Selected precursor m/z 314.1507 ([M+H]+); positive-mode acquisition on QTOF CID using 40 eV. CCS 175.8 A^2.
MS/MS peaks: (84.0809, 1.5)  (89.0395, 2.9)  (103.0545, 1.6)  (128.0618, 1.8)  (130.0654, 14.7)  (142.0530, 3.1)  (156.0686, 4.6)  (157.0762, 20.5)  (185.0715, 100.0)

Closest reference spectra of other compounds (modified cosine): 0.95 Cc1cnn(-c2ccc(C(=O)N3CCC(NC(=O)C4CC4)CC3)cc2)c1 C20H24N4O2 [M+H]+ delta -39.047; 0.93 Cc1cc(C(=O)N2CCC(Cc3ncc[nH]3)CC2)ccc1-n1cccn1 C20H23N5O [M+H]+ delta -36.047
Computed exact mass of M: 313.1426
What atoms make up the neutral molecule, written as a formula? C17H19N3O3
Assigned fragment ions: 185.0715 C11H9N2O+, 157.0762 C10H9N2+, 156.0686 C10H8N2+, 142.0530 C9H6N2+, 130.0654 C9H8N+
Structural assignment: Cc1cc(C(=O)N2CCCC2(C)C(=O)O)ccc1-n1cccn1
Which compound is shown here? 2-methyl-1-[3-methyl-4-(1H-pyrazol-1-yl)benzoyl]pyrrolidine-2-carboxylic acid
